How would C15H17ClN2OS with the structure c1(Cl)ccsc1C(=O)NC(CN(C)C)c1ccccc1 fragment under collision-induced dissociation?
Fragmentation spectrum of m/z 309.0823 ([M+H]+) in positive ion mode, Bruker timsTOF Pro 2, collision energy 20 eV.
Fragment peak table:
less abundant, 5-30% | 144.9512 [C5H2ClOS+]; 148.1123 [C10H14N+]; 309.0825 [C15H18ClN2OS+]
abundant, >30% | 264.0247 [C13H11ClNOS+]
CCS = 170.8
